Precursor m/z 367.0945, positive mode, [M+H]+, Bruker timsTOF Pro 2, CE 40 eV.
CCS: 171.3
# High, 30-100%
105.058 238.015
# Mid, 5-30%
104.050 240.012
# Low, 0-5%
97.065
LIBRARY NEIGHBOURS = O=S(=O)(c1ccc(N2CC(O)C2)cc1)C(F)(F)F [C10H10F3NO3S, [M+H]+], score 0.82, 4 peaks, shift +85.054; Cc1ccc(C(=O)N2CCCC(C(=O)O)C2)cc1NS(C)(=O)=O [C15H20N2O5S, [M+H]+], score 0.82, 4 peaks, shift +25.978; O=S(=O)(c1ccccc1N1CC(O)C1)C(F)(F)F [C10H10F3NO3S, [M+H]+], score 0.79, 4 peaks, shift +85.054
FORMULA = C14H17F3N2O4S
FRAGMENTS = 238.015 C8H7F3NO2S+; 105.058 C7H7N+; 104.050 C7H6N+
RDBE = 6
GROUPS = amide; sulfone; aniline nitrogen; benzene ring; trifluoromethyl
SMILES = NC(=O)C1(CNc2ccccc2S(=O)(=O)C(F)(F)F)CCOCC1
